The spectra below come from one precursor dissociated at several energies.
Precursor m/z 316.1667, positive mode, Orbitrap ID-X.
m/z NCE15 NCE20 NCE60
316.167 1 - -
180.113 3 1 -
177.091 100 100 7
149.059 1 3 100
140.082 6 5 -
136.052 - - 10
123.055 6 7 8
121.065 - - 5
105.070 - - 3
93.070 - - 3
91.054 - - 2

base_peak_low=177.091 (C11H13O2+); base_peak_high=149.059 (C9H9O2+)
{"adduct": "[M+H]+", "fragments": "177.091 C11H13O2+, 149.059 C9H9O2+", "formula": "C17H21N3O3", "smiles": "CCC(NC(=O)c1cnn(C)c1C)c1ccc2c(c1)OCCO2"}
